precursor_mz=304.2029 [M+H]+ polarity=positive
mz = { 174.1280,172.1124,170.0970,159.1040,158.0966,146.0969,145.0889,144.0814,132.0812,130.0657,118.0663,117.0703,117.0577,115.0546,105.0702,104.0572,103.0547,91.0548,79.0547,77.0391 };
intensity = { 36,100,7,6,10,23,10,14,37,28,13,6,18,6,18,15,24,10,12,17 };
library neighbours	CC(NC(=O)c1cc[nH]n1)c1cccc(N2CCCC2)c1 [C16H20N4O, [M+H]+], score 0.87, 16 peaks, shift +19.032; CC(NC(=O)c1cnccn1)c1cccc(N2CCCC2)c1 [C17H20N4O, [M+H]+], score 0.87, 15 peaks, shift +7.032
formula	C17H25N3O2
diagnostic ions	77.0391 = phenyl
smiles	CC(=O)N(C)CC(=O)NC(C)c1cccc(N2CCCC2)c1
instrument	Bruker timsTOF Pro 2
collision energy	60 eV
ccs	168.9
